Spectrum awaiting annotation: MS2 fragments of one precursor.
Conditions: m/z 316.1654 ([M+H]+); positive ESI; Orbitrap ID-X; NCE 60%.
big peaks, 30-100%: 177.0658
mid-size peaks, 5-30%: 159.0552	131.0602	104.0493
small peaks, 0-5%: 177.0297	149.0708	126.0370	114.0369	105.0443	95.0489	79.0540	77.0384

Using [M+H]+, the arithmetic 316.1654 - 1.0073 gives 315.1581 Da for M.
With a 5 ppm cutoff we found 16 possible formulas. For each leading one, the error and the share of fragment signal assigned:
C17H21N3O3 -0.5 ppm, 99%
C8H23FN7O3P -0.9 ppm, 78%
C11H22N7O2P +2.7 ppm, 87%
C10H18FN9O2 +4.4 ppm, 87%
In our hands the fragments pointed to C17H21N3O3: -0.5 ppm, RDBE 9.
The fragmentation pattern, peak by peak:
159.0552 C9H7N2O+, loss of C8H15NO2
131.0602 C8H7N2+, loss of C9H15NO3
Substructures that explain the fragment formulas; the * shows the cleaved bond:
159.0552 *C(=O)c1cn2cc(C)ccc2n1
131.0602 *c1cn2cc(C)ccc2n1
Verdict: CCOC(=O)C1CCN(C(=O)c2cn3cc(C)ccc3n2)CC1 (formula C17H21N3O3).
